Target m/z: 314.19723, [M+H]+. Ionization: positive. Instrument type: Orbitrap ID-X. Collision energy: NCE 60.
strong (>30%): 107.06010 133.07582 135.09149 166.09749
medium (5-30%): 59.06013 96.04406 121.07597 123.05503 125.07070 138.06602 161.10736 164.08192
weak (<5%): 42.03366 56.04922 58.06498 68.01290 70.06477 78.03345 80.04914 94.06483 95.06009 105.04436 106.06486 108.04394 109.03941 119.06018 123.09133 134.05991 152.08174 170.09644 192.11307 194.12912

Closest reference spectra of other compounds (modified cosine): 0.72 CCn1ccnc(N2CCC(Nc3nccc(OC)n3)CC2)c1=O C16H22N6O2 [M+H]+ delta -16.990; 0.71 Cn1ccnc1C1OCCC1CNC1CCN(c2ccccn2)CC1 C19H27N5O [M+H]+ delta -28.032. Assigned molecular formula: C17H23N5O. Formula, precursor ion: C17H24N5O+. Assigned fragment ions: 166.09749 C8H12N3O+; 135.09149 C8H11N2+; 133.07582 C8H9N2+; 125.07070 C6H9N2O+; 107.06010 C6H7N2+. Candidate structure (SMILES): CCOc1cc(N2CCCN(c3ccccn3)CC2)nc(C)n1.
